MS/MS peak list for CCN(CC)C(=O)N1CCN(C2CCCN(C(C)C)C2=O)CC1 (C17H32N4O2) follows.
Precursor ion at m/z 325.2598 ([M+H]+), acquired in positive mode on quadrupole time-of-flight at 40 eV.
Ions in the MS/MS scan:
{"peak_list": [[70.066,15,"C4H8N+"],[72.045,56,"C3H6NO+"],[98.061,11,"C5H8NO+"],[100.076,96,"C5H10NO+"],[110.097,13,"C7H12N+"],[112.113,100,"C7H14N+"],[113.072,13,"C5H9N2O+"],[165.103,16,"C9H13N2O+"],[208.145,25,"C11H18N3O+"],[210.161,30,"C11H20N3O+"],[224.176,12,"C12H22N3O+"],[252.171,77,"C13H22N3O2+"]]}
